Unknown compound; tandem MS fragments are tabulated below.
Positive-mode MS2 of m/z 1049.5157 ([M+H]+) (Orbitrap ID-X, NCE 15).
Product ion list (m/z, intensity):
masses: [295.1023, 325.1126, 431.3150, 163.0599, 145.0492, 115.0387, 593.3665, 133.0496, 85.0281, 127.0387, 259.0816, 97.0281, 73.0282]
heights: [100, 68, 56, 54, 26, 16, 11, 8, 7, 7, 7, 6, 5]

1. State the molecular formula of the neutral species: C50H80O23
2. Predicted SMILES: CC1CCC2(OC1)OC1CC3C4CCC5CC(OC6OC(CO)C(OC7OC(CO)C(O)C(OC8OCC(O)C(O)C8O)C7OC7OC(CO)C(O)C(O)C7O)C(O)C6O)CCC5(C)C4CC(=O)C3(C)C1C2C
3. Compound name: Terrestrosin D
